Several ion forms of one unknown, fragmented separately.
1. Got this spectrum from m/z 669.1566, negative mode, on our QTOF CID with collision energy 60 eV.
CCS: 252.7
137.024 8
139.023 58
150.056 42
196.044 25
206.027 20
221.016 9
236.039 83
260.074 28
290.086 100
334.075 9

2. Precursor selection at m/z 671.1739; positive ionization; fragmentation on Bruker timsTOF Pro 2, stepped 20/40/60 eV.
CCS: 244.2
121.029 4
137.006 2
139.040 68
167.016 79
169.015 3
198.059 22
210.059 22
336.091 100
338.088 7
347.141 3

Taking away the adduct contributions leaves 335.0819 from 669.1566 as [2M-H]-; 335.0833 from 671.1739 as [2M+H]+.
1. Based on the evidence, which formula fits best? C16H17NO5S
2. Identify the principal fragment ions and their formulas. from the [2M-H]- precursor, 290.086 C15H16NO3S-; 260.074 C14H14NO2S-; 236.039 C11H10NO3S-; 150.056 C8H8NO2-; 139.023 C7H7OS-
3. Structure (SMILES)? Cc1oc(CN(C)C(=O)c2cc3c(s2)CCOC3)cc1C(=O)O
